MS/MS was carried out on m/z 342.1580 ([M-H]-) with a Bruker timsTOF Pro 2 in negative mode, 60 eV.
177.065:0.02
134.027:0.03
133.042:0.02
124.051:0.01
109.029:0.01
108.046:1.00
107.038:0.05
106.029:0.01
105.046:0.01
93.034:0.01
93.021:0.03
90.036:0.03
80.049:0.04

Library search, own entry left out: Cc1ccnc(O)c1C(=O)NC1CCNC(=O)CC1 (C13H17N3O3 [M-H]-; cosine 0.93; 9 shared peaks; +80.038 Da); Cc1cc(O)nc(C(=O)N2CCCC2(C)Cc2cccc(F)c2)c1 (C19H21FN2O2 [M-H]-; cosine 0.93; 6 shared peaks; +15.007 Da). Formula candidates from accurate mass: C17H21N5O3 (+2.4 ppm), C15H18FN9 (-4.8 ppm), C14H25N5O3S (-7.4 ppm); 41 CHNOPSFCl formulas within 10 ppm. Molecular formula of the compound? C17H21N5O3. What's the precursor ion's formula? C17H20N5O3-. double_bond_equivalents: 10. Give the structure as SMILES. Cc1ccnc(O)c1C(=O)NC1CCN(c2nccn(C)c2=O)CC1.
